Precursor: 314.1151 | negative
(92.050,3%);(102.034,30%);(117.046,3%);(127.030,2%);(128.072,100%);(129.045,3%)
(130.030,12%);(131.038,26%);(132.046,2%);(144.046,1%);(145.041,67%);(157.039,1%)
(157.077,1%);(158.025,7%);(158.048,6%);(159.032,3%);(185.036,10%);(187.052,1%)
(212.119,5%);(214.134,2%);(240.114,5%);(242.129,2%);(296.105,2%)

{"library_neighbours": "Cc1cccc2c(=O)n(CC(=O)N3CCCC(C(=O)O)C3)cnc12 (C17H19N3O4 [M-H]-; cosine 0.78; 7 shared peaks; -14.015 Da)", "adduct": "[M-H]-", "candidate_formulas": "C16H17N3O4 (+1.5 ppm), C17H13N7 (-2.8 ppm), C11H17F4N3O3 (+5.6 ppm), C16H17F4NO (-7.1 ppm), C10H22ClN3O6 (+8.5 ppm); 42 CHNOPSFCl formulas within 10 ppm", "formula": "C16H17N3O4", "fragments": "145.041 C8H5N2O-; 130.030 C8H4NO-; 128.072 C6H10NO2-", "smiles": "C1CCC(C(=O)O)N(C(=O)Cn2ncc(=O)c3ccccc32)C1", "instrument": "Bruker timsTOF Pro 2", "collision_energy": "40 eV", "ccs": "173.8"}
